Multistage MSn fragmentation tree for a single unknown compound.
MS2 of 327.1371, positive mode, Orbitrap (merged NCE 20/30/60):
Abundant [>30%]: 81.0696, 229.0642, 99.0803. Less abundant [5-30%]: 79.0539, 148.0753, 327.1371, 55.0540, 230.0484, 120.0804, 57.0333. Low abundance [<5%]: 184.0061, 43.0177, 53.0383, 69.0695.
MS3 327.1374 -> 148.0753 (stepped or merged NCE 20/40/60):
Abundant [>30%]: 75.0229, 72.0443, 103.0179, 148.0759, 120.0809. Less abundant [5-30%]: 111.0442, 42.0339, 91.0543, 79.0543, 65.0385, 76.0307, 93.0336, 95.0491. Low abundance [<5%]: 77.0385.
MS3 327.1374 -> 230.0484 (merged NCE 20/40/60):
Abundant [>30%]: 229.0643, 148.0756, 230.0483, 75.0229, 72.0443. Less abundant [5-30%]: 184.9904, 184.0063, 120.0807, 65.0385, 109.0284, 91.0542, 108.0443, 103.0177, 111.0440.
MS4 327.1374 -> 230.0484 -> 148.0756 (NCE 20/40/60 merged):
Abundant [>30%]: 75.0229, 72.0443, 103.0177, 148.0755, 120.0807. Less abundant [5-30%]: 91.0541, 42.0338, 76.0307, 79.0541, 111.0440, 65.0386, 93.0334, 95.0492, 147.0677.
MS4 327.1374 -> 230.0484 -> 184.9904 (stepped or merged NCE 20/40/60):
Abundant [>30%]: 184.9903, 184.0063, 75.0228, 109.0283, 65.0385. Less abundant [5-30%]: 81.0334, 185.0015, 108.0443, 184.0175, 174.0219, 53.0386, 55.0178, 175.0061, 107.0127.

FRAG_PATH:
C15H23N2O4S+ -(C6H13NO3S)-> C9H10NO+
Adduct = [M+H]+
Formula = C15H22N2O4S
Smiles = c1cc(C(=O)N(C)C)cc(S(=O)(=O)NC2CCCOCC2)c1
Name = N,N-dimethyl-3-[(oxepan-4-yl)sulfamoyl]benzamide
